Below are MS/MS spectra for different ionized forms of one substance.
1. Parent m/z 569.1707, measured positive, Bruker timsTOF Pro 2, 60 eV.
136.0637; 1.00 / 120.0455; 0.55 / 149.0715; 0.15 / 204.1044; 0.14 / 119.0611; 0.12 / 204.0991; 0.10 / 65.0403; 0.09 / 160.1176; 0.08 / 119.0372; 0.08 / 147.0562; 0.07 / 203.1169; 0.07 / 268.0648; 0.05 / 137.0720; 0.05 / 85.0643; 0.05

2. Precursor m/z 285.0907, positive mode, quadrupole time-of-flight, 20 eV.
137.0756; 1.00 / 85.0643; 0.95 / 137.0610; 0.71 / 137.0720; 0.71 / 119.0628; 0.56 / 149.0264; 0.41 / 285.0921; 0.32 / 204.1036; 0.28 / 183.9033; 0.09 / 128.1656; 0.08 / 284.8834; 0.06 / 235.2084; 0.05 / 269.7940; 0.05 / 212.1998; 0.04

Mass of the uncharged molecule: 284.0817 from 569.1707 as [2M+H]+, 284.0834 from 285.0907 as [M+H]+.
1. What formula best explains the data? C12H16N2O4S
2. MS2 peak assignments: from the [M+H]+ precursor, 149.0264 C5H9O3S+, 137.0720 C7H9N2O+, 85.0643 C5H9O+
3. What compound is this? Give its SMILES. NC(=O)c1ccc(NS(=O)(=O)CC2CCCO2)cc1
